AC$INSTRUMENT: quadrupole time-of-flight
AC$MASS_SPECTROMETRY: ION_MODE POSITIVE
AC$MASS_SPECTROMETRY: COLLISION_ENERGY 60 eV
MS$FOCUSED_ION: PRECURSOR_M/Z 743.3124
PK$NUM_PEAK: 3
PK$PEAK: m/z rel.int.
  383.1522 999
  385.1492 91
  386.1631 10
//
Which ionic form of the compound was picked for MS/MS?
[2M+Na]+
Candidate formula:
C18H24N4O2S
IHD?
9
